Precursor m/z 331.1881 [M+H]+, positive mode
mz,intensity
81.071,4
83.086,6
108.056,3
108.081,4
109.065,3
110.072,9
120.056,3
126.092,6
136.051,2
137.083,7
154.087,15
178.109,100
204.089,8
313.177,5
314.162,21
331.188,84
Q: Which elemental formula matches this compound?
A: C16H22N6O2
Q: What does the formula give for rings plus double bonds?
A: 9
Q: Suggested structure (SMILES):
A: Cn1cc(-c2nn(C)cc2NC(=O)C2CC(=O)NC(CC)C2)cn1
Q: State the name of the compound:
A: rac-(2R,4S)-N-{1,1'-dimethyl-1H,1'H-[3,4'-bipyrazol]-4-yl}-2-ethyl-6-oxopiperidine-4-carboxamide
Q: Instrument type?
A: Bruker timsTOF Pro 2
Q: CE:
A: stepped 20/40/60 eV
Q: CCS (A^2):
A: 176.1
